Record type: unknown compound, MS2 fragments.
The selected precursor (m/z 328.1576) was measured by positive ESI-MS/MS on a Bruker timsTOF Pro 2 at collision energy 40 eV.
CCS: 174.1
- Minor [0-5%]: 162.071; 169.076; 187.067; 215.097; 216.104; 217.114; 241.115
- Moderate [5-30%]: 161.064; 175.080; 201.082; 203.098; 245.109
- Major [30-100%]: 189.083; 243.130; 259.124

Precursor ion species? [M+H]+
What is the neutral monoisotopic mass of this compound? 327.1495
Assign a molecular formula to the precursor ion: C17H19FN5O+
Write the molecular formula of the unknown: C17H18FN5O
Compound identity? 1-(8-fluoro-2-methylquinolin-4-yl)-3-[(1H-1,2,3-triazol-1-yl)methyl]pyrrolidin-3-ol
Annotated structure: Cc1cc(N2CCC(O)(Cn3ccnn3)C2)c2cccc(F)c2n1
